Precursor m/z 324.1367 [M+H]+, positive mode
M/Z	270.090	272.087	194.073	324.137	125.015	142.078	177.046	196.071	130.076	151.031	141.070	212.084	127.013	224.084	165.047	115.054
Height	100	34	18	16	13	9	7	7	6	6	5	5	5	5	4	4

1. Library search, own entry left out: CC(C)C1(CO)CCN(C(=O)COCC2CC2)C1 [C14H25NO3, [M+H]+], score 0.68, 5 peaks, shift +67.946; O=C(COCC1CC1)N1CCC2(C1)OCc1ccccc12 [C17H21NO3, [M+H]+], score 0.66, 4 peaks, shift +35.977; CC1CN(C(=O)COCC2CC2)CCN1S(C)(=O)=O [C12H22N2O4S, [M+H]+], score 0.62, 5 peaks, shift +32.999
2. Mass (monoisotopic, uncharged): 323.1288
3. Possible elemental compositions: C10H22ClN7OS (-0.3 ppm), C17H22ClNO3 (+1.9 ppm), C16H22NO4P (+2.4 ppm), C15H21N3O3S (-2.9 ppm); 42 CHNOPSFCl formulas within 10 ppm
4. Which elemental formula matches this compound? C17H22ClNO3
5. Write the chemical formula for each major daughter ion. 270.090 C13H17ClNO3+, 194.073 C11H13ClN+, 125.015 C7H6Cl+
6. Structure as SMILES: O=C(COCC1CC1)N1CC(CO)C(c2ccc(Cl)cc2)C1
7. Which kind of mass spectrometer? Bruker timsTOF Pro 2
8. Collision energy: stepped 20/40/60 eV
9. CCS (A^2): 182.3
